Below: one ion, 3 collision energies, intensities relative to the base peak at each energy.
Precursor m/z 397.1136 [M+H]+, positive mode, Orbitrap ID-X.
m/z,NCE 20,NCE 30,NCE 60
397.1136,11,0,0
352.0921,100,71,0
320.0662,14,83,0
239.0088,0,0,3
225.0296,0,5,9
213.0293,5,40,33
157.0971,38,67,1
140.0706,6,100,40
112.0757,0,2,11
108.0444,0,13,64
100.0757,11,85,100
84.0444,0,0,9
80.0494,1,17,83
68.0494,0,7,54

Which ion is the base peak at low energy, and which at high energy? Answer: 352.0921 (C16H16F2N3O2S+) and 100.0757 (C5H10NO+), respectively.
1. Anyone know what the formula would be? C17H18F2N4O3S
2. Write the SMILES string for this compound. COC1CC(C(N)=O)N(CC(=O)Nc2nc(-c3ccc(F)c(F)c3)cs2)C1
